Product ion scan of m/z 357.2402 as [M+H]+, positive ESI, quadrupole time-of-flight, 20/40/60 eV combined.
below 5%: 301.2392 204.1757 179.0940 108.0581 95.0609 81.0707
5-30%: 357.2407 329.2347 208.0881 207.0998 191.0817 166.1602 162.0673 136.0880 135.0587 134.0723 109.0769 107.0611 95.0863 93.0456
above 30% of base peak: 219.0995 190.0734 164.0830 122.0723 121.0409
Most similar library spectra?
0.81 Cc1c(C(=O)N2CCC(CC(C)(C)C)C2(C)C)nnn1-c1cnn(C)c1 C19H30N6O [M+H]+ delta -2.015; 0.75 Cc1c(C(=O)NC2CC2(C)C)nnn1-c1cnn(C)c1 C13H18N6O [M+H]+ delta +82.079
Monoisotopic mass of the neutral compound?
356.2325
Determine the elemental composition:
C19H28N6O
Ion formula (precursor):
C19H29N6O+
What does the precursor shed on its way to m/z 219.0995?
C10H18
Common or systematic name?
2-[5-methyl-1-(1-methyl-1H-pyrazol-3-yl)-1H-1,2,3-triazole-4-carbonyl]-1-(propan-2-yl)-2-azaspiro[3.5]nonane
Structure, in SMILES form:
Cc1c(C(=O)N2CC3(CCCCC3)C2C(C)C)nnn1-c1ccn(C)n1
